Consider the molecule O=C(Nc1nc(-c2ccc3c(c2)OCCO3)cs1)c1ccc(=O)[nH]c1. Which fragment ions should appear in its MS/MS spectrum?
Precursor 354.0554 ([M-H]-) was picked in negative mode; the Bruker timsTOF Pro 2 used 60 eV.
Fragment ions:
Peak m/z:
119.025 162.031 177.012 94.030 205.007 172.027 146.025 202.992 255.022 171.019 162.985 143.026 65.014 149.016 298.031 177.998
norm. int.:
100 97 68 33 30 25 22 14 9 9 8 7 6 5 5 5
annotation:
[C6H3N2O-] - [C8H5N2OS-] [C5H4NO-] [C9H5N2O2S-] - - [C9H3N2O2S-] - - - - - - [C14H8N3O3S-] -
